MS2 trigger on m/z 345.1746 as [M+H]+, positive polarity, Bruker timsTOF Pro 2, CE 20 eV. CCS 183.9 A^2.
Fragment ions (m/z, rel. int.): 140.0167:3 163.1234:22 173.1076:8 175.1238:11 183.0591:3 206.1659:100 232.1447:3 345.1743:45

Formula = C18H24N4OS
Name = 3-methyl-3-{[(2R,3S)-1-methyl-2-(pyridin-3-yl)pyrrolidin-3-yl]methyl}-1-(4-methylthiophen-3-yl)urea
Smiles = c1(NC(=O)N(C)CC2CCN(C)C2c2cccnc2)cscc1C
